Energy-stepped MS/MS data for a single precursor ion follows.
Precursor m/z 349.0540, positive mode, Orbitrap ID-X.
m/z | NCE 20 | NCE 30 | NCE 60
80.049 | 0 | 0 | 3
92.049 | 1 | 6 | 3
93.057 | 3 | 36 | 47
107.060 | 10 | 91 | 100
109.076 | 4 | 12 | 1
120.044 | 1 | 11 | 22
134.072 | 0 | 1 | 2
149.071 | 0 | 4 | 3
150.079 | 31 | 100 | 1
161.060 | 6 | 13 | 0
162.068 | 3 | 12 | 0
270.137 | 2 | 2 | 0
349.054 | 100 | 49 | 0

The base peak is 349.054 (C16H18BrN2O2+) when the collision energy is low and 107.060 (C6H7N2+) when it is high.
{"adduct": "[M+H]+", "fragments": "162.068 C10H10O2+; 161.060 C10H9O2+; 150.079 C8H10N2O+; 120.044 C7H6NO+; 109.076 C6H9N2+; 107.060 C6H7N2+; 93.057 C6H7N+", "formula": "C16H17BrN2O2", "name": "2-(2-bromo-4,6-dimethylphenoxy)-N-(pyridin-3-ylmethyl)acetamide", "smiles": "Cc1cc(C)c(OCC(=O)NCc2cccnc2)c(Br)c1"}
